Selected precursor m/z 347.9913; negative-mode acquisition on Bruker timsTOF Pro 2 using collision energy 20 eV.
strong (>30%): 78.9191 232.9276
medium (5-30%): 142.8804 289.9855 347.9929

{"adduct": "[M-H]-", "diagnostic_ions": "78.9191 = bromide", "formula": "C12H16BrNO4S", "rdbe": "5", "smiles": "CCCN(CC(=O)O)S(=O)(=O)c1cccc(C)c1Br"}
